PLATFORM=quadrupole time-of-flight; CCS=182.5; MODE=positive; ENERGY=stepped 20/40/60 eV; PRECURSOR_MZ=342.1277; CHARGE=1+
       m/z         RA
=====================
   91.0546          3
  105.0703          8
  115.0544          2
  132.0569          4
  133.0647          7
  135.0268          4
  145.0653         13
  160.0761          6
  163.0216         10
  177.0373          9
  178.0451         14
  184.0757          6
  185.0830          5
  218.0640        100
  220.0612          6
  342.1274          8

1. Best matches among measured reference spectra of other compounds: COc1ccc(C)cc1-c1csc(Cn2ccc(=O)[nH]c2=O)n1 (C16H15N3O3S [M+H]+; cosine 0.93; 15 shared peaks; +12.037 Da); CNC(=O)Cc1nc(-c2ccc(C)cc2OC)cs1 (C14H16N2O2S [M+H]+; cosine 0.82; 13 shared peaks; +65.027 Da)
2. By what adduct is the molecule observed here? [M+H]+
3. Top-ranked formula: C18H19N3O2S
4. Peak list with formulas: 218.0640 C12H12NOS+, 178.0451 C8H8N3S+, 105.0703 C8H9+
5. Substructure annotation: methoxy; benzene ring; thiazole; pyrimidine
6. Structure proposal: COc1ccc(C)cc1-c1csc(Cn2c(C)cc(C)nc2=O)n1
7. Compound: 1-{[4-(2-methoxy-5-methylphenyl)-1,3-thiazol-2-yl]methyl}-4,6-dimethyl-1,2-dihydropyrimidin-2-one
